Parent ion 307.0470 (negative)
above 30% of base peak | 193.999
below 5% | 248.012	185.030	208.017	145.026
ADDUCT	[M-H]-
CANDIDATE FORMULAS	C12H12ClF3N2O2 (+1.1 ppm), C9H17N4O2PS2 (+4.0 ppm), C9H18F2O5S2 (-6.8 ppm), C14H13ClN2O4 (-6.8 ppm); 73 CHNOPSFCl formulas within 10 ppm
FORMULA	C12H12ClF3N2O2
FRAGMENTS	193.999 C7H4ClF3N-
SMILES	O=C(Nc1ccc(Cl)c(C(F)(F)F)c1)C1COCCN1
INSTRUMENT	Bruker timsTOF Pro 2
COLLISION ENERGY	60 eV
CCS	172.8
